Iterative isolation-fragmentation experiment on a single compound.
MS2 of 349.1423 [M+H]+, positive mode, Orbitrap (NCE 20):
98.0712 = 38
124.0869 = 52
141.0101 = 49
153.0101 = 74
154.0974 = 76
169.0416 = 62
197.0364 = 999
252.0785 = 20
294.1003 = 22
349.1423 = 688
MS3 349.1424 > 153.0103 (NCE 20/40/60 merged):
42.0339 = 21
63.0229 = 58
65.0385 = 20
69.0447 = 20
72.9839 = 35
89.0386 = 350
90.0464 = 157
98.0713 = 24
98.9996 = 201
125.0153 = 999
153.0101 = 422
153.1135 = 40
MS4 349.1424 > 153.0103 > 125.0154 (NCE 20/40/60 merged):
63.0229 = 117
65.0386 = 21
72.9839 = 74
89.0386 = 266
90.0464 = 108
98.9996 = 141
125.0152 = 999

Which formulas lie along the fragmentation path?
C17H22ClN4O2+ -(C9H16N4O)-> C8H6ClO+ -(CO)-> C7H6Cl+
Composition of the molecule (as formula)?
C17H21ClN4O2
Name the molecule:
1-[1-(5-chloro-2-propoxybenzoyl)azetidin-3-yl]-3,5-dimethyl-1H-1,2,4-triazole
Translate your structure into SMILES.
CCCOc1ccc(Cl)cc1C(=O)N1CC(n2nc(C)nc2C)C1
